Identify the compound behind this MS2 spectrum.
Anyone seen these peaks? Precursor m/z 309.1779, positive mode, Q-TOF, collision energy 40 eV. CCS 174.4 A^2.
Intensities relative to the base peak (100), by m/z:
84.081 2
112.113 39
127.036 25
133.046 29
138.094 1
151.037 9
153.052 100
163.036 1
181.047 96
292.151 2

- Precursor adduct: [M+H]+
- What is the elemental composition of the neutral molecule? C17H22F2N2O
- What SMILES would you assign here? CC(N)C1CCCN(C(=O)C2CC2c2cc(F)ccc2F)C1
- Can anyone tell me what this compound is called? 1-{1-[2-(2,5-difluorophenyl)cyclopropanecarbonyl]piperidin-3-yl}ethan-1-amine
